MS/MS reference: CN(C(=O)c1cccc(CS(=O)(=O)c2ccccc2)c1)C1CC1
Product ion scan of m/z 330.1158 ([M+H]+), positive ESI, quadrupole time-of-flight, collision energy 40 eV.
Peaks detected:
strong [> 30 %]	90.046 [C7H6+] 118.042 [C8H6O+]
medium [5–30 %]	89.039 [C7H5+] 129.070 131.086 133.029 259.043 [C14H11O3S+]
weak [≤ 5 %]	105.034 [C7H5O+] 116.062
